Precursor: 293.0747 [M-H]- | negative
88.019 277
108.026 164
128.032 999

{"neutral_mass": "294.0816", "candidate_formulas": "C14H12F2N2O3 (+1.3 ppm), C12H14F4N2S (+2.0 ppm), C11H16ClF5O (+3.4 ppm), C11H19ClN2O3S (+5.1 ppm); 51 CHNOPSFCl formulas within 10 ppm", "formula": "C14H12F2N2O3", "fragments": "128.032 C6H4F2N-, 108.026 C6H3FN-, 88.019 C6H2N-", "smiles": "Fc1cc(NC(=O)CCNC(=O)c2ccco2)ccc1F", "name": "N-(3,4-difluorophenyl)-3-[(furan-2-yl)formamido]propanamide", "instrument": "Bruker timsTOF Pro 2", "collision_energy": "60 eV", "ccs": "163.7"}
